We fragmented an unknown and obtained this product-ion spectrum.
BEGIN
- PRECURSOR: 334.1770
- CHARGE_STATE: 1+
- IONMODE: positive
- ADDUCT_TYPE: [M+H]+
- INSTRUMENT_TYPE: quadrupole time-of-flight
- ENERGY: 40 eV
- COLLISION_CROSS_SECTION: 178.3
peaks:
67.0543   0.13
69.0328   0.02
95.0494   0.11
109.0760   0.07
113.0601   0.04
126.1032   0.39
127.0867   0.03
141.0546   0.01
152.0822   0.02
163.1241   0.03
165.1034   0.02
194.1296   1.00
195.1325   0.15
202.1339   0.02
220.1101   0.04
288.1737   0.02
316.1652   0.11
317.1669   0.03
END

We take [M+H]+, so the intact neutral weighs 334.1770 - 1.0073 = 333.1697 Da.
Neutral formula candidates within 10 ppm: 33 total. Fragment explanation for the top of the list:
C10H23N9O2S +0.5 ppm, 98%
C14H24FN3O5 -0.8 ppm, 98%
C17H23N3O4 +2.6 ppm, 98%
Equal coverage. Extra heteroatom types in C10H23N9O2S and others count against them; C17H23N3O4 stands (+2.6 ppm, RDBE 8).
The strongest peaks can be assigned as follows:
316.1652 C17H22N3O3+, loss of water (H2O)
194.1296 C10H16N3O+, loss of C7H8O3
126.1032 C6H12N3+, loss of C11H12O4
113.0601 C6H9O2+, loss of C11H15N3O2
109.0760 C6H9N2+, loss of C11H15NO4
95.0494 C6H7O+, loss of C11H17N3O3
67.0543 C5H7+, loss of C12H17N3O4
Parts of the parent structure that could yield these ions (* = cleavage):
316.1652 *C(=O)C1CCC(C(=O)N2CCCC(c3noc(C4CC4)n3)C2)C1
194.1296 *N1CCCC(c2noc(C3CC3)n2)C1
113.0601 *C1CCC(C(=O)O)C1
67.0543 *C1CCC(*)C1
Everything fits C1(C(=O)O)CCC(C(=O)N2CCCC(c3noc(C4CC4)n3)C2)C1, a C17H23N3O4 molecule.
